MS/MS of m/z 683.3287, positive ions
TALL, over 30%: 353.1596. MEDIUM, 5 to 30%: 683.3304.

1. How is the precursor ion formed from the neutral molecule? [2M+Na]+
2. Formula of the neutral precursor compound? C17H22N4O3
3. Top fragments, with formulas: 353.1596 C17H22N4NaO3+
4. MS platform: Bruker timsTOF Pro 2
5. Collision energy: stepped 20/40/60 eV
6. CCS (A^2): 246.9
